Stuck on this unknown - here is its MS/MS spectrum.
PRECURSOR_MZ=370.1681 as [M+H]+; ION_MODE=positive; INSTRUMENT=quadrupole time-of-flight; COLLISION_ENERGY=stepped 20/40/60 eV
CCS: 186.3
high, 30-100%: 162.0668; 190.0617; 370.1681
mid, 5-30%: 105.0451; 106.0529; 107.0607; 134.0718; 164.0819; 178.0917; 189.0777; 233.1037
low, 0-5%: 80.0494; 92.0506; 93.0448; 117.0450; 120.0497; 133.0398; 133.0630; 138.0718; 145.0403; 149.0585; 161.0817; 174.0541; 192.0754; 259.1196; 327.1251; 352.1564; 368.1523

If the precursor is [M+H]+, then M = 370.1681 - 1.0073 = 369.1608 Da.
10 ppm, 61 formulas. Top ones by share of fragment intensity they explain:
C16H21F2N5O3 -1.1 ppm, 100%
C19H20FN5O2 +2.0 ppm, 99%
C17H25FN3O3P -2.5 ppm, 99%
C14H21ClFN9 +4.3 ppm, 99%
Fragment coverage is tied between C19H20FN5O2 and C16H21F2N5O3; the assignment is C19H20FN5O2 (+2.0 ppm, RDBE 12).
Main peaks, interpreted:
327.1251 C17H16FN4O2+, loss of C2H5N
259.1196 C13H15N4O2+, loss of C6H6FN
233.1037 C11H13N4O2+, loss of C8H8FN
190.0617 C9H8N3O2+, loss of C10H13FN2
178.0917 C10H11FN2+, loss of C9H10N3O2
164.0819 C8H10N3O+, loss of C11H11FN2O
162.0668 C8H8N3O+, loss of C11H13FN2O
134.0718 C7H8N3+, loss of C12H13FN2O2
Assign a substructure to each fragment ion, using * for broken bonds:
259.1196 *CCN(CC*)C(=O)c1cc(C)nc2c1c(=O)[nH]n2C
190.0617 *C(=O)c1cc(C)nc2c1c(=O)[nH]n2C
178.0917 *N1CCN(c2ccc(F)cc2)CC1
164.0819 *c1cc(C)nc2c1c(=O)[nH]n2C
Thus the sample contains 4-[4-(4-fluorophenyl)piperazine-1-carbonyl]-1,6-dimethyl-1H,2H,3H-pyrazolo[3,4-b]pyridin-3-one (C19H20FN5O2), drawn as Cc1cc(C(=O)N2CCN(c3ccc(F)cc3)CC2)c2c(=O)[nH]n(C)c2n1.
